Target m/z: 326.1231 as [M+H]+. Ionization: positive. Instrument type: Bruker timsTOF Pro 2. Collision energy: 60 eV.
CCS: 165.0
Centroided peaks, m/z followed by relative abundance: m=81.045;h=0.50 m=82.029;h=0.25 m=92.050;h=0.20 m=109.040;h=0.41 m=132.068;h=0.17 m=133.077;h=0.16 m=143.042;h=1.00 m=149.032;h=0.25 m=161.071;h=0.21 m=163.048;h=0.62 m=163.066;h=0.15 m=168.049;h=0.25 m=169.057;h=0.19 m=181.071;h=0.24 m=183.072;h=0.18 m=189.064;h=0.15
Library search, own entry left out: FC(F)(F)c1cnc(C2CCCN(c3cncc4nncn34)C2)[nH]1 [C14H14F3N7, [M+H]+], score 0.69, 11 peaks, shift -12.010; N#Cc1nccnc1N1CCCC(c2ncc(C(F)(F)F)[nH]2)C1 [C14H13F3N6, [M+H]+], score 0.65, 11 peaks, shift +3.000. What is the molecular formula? C14H14F3N5O. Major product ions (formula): 163.048 C6H6F3N2+, 143.042 C6H5F2N2+, 81.045 C4H5N2+. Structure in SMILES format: n1cc(C(F)(F)F)[nH]c1C1CCCN(C(=O)c2ccnnc2)C1.
